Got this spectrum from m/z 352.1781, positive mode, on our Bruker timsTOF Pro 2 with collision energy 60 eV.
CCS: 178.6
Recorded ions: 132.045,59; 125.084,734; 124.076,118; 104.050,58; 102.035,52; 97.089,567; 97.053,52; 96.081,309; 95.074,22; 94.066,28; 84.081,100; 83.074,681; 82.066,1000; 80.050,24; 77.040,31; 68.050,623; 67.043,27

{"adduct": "[M+H]+", "formula": "C19H21N5O2", "groups": "amide; nitrile; benzene ring; pyrrolidine", "smiles": "n1nn(CC2CCCN2C(=O)COc2ccccc2C#N)cc1C1CC1"}
